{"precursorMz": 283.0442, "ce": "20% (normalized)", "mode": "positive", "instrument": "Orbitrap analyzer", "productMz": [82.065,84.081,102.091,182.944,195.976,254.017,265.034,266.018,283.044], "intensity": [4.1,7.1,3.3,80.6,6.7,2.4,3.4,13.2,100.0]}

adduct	[M+H]+
neutral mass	282.0368
precursor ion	C12H16BrN2O+
fragments	266.018 C12H13BrNO+; 195.976 C8H7BrN+; 182.944 C7H4BrO+; 84.081 C5H10N+; 82.065 C5H8N+
neutral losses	H3N (ammonia) to 266.018
formula	C12H15BrN2O
rdbe	6
groups	amide; primary amine; benzene ring; pyrrolidine; aryl bromide
smiles	NCC1CCN(C(=O)c2ccc(Br)cc2)C1
